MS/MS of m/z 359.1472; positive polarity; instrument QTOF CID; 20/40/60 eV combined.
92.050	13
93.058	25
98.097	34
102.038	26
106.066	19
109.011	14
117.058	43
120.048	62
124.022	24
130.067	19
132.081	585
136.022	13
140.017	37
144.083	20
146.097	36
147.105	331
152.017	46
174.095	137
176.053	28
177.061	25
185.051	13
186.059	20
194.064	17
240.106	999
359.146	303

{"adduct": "[M+H]+", "formula": "C16H26N2O3S2", "fragments": "240.106 C12H18NO2S+; 174.095 C8H16NOS+; 152.017 C7H6NOS+; 147.105 C10H13N+; 146.097 C10H12N+; 140.017 C6H6NOS+; 120.048 C4H10NOS+; 98.097 C6H12N+", "smiles": "c1(S(=O)(=O)CC)ccccc1NCC(C)(C)N1CCS(=O)CC1"}
